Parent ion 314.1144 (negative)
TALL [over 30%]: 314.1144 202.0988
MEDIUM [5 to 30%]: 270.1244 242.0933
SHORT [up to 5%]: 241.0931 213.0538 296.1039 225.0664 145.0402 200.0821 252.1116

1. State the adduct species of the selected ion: [M-H]-
2. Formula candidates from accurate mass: C16H17N3O4 (-0.7 ppm), C17H13N7 (-5.0 ppm), C11H23FNO6P (-9.6 ppm); 44 CHNOPSFCl formulas within 10 ppm
3. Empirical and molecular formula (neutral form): C16H17N3O4
4. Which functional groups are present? carboxylic acid, amide, benzene ring, pyrimidine
5. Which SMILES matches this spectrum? C(c1nc2ccccc2c(=O)[nH]1)N(CC)C(=O)C1CC1C(=O)O
6. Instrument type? Bruker timsTOF Pro 2
7. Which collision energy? 20 eV
8. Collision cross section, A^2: 179.7
